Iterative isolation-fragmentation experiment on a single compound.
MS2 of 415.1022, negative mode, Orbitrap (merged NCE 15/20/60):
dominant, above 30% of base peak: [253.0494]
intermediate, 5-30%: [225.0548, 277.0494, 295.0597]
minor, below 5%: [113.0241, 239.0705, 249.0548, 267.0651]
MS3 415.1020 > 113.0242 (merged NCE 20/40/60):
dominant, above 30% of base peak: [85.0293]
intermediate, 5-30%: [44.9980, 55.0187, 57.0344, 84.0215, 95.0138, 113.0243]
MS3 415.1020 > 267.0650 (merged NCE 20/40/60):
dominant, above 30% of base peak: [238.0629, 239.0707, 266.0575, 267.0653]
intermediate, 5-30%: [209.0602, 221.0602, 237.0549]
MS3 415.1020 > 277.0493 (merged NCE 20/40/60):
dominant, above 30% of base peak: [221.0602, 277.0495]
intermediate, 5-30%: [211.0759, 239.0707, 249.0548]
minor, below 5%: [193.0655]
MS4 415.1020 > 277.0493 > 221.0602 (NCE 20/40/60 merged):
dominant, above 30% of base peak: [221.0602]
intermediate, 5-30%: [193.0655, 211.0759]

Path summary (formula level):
C21H19O9- -(C16H14O6)-> C5H5O3-
C21H19O9- -(C5H8O5)-> C16H11O4-
C21H19O9- -(C4H10O5)-> C17H9O4- -(C2O2)-> C15H9O2-
What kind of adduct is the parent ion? [M-H]-
Suggest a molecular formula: C21H20O9
Predicted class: Benzenoids > Anthracenes > Anthraquinones
NP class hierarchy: Polyketides > Polycyclic aromatic polyketides > Anthraquinones and anthrones
Canonical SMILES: Cc1cc(OC2OC(CO)C(O)C(O)C2O)c2c(c1)C(=O)c1cccc(O)c1C2=O
State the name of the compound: Chrysophanein
